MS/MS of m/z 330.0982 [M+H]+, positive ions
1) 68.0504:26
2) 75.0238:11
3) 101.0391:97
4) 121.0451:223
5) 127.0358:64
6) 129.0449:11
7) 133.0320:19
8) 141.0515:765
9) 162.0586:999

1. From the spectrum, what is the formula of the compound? C15H17F2NO3S
2. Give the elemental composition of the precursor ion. C15H18F2NO3S+
3. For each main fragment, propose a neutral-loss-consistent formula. 162.0586 C6H12NO2S+; 141.0515 C8H7F2+; 121.0451 C8H6F+
4. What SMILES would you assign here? O=C(CCc1cc(F)ccc1F)N1CC2CCS(=O)(=O)C2C1
5. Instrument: Bruker timsTOF Pro 2
6. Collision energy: 40 eV
7. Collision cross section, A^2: 170.8
